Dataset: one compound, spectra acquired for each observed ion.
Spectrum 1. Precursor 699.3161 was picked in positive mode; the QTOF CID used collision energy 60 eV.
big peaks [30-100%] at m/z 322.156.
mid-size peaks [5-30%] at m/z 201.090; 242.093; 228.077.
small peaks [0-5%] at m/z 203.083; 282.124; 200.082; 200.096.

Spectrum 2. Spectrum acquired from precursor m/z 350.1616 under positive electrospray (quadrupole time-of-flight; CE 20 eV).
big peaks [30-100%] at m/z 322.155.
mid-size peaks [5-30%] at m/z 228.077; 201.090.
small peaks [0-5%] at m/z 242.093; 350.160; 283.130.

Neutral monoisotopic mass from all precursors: 349.1544 from 699.3161 as [2M+H]+; 349.1543 from 350.1616 as [M+H]+.
Q: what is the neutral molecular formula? C19H19N5O2
Assigned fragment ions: from the [M+H]+ precursor, 322.155 C19H20N3O2+, 242.093 C13H12N3O2+, 228.077 C12H10N3O2+
Translate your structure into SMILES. C#CCCC1(CCC(=O)Nc2ccc3nc4n(c(=O)c3c2)CCC4)N=N1
Library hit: 3-[3-(but-3-yn-1-yl)-3H-diazirin-3-yl]-N-{9-oxo-1H,2H,3H,9H-pyrrolo[2,1-b]quinazolin-7-yl}propanamide
